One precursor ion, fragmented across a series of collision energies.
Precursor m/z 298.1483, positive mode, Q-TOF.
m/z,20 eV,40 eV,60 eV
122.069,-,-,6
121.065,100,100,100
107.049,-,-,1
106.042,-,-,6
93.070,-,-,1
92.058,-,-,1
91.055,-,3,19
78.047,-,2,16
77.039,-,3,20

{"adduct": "[M+H]+", "fragments": "121.065 C8H9O+; 91.055 C7H7+; 78.047 C6H6+; 77.039 C6H5+", "formula": "C15H23NO3S", "smiles": "COc1ccc(CNC2CCCCC2S(C)(=O)=O)cc1"}
